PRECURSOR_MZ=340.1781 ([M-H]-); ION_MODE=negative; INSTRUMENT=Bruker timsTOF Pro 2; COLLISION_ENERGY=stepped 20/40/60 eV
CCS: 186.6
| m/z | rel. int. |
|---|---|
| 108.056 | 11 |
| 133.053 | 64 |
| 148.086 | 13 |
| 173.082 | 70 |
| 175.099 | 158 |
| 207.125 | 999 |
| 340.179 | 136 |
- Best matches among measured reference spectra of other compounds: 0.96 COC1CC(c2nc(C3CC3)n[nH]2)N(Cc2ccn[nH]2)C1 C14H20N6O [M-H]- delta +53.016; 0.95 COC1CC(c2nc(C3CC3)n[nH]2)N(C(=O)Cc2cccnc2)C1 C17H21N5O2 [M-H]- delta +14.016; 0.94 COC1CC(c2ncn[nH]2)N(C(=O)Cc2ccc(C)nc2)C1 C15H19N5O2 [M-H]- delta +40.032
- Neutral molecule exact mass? 341.1852
- Candidate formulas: C18H23N5O2 (+0.6 ppm), C10H27N7O4S (+2.5 ppm), C14H29ClFN3O3 (-8.1 ppm); 30 CHNOPSFCl formulas within 10 ppm
- Composition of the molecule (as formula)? C18H23N5O2
- Candidate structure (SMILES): COC1CC(c2nc(C3CC3)n[nH]2)N(C(=O)Cc2ccc(C)nc2)C1
